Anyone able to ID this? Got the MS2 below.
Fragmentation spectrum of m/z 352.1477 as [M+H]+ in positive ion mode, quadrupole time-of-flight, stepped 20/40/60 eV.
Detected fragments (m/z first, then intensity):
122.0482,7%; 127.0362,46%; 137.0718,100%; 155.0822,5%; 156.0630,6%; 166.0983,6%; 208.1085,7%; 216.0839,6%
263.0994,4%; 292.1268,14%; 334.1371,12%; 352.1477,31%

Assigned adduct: [M+H]+. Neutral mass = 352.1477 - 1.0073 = 351.1404 Da.
Of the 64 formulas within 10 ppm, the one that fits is C17H19F2N3O3 (+2.8 ppm, RDBE 9).
Annotated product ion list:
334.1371 C17H18F2N3O2+, loss of water (H2O)
292.1268 C15H16F2N3O+, loss of acetic acid (C2H4O2)
263.0994 C14H13F2N2O+, loss of C3H7NO2
216.0839 C10H12F2NO2+, loss of C7H8N2O
208.1085 C10H14N3O2+, loss of C7H6F2O
156.0630 C8H8F2N+, loss of C9H12N2O3
127.0362 C7H5F2+, loss of C10H15N3O3
Matched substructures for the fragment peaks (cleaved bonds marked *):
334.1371 *C(=O)CCN(Cc1cccc(F)c1F)C(=O)c1cc(C(C)C)[nH]n1
292.1268 *CN(Cc1cccc(F)c1F)C(=O)c1cc(C(C)C)[nH]n1
216.0839 *N(CCC(=O)O)Cc1cccc(F)c1F
208.1085 *C(=O)CCN(*)C(=O)c1cc(C(C)C)[nH]n1
Identified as CC(C)c1cc(C(=O)N(CCC(=O)O)Cc2cccc(F)c2F)n[nH]1 (molecular formula C17H19F2N3O3).
